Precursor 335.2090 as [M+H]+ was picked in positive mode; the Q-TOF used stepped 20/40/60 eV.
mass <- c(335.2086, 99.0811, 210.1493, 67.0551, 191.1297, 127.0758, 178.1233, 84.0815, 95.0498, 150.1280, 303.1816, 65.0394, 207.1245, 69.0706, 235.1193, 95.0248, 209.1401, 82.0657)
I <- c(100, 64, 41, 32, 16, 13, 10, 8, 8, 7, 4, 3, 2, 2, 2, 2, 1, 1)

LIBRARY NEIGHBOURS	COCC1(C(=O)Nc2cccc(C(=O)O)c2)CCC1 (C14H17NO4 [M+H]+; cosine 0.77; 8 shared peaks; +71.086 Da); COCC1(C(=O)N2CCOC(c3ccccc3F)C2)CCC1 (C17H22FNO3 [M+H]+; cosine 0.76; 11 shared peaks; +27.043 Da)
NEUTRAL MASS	334.2005
CANDIDATE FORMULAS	C17H26N4O3 (+3.7 ppm), C12H24F2N8O (-7.2 ppm), C16H30O7 (+7.7 ppm); 20 CHNOPSFCl formulas within 10 ppm
FORMULA	C17H26N4O3
FRAGMENTS	210.1493 C12H20NO2+, 99.0811 C6H11O+, 67.0551 C5H7+
NAME	1-{1-[1-(methoxymethyl)cyclobutanecarbonyl]piperidin-3-yl}-N-methyl-1H-pyrazole-3-carboxamide
SMILES	CNC(=O)c1ccn(C2CCCN(C(=O)C3(COC)CCC3)C2)n1
